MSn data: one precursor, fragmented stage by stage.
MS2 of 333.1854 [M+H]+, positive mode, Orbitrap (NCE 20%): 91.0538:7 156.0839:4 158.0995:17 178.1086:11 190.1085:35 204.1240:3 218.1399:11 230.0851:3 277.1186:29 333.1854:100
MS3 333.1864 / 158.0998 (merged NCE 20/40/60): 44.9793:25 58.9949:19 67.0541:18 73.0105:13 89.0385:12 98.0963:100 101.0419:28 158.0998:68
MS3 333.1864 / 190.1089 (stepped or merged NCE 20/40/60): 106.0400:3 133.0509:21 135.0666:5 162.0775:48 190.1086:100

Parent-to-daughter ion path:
C16H25N6S+, minus C8H9N5 gives C8H16NS+
C16H25N6S+, minus C7H13NS gives C9H12N5+
Molecular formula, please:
C16H24N6S
Identify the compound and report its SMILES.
Cn1cnc2c(N3CCCN(C4CCSCC4)CC3)ncnc21
